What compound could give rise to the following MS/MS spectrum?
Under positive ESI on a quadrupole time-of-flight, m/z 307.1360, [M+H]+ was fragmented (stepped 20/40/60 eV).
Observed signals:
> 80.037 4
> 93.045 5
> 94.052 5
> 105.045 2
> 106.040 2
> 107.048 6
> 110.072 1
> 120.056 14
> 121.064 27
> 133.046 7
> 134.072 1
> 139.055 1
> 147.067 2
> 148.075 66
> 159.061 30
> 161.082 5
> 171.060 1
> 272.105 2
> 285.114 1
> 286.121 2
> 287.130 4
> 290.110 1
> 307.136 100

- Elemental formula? C18H15FN4
- Which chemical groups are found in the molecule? aniline nitrogen; benzene ring; pyridine; pyrazole; aryl fluoride
- Identify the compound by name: N-[(4-fluoronaphthalen-1-yl)methyl]-3-methyl-1H-pyrazolo[3,4-b]pyridin-5-amine
- SMILES: Cc1n[nH]c2ncc(NCc3ccc(F)c4ccccc34)cc12
